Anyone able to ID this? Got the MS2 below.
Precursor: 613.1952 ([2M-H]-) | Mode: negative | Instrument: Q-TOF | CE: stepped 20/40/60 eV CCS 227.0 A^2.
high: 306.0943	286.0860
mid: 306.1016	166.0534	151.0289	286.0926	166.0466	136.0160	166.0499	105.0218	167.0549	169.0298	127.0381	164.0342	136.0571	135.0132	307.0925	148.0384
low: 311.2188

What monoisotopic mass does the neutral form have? 307.1020
Which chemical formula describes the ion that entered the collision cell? C32H29F4N2O6-
Which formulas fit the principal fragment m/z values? 306.0943 C16H14F2NO3-; 166.0466 C9H6F2N-; 136.0160 C7H4O3-
Annotation, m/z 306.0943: C16H14F2NO3-
What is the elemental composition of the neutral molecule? C16H15F2NO3
What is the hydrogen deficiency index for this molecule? 9
Which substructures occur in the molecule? amide; phenol; methoxy; benzene ring; aryl fluoride
Please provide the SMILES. COc1ccc(C(=O)NCCc2c(F)cccc2F)c(O)c1
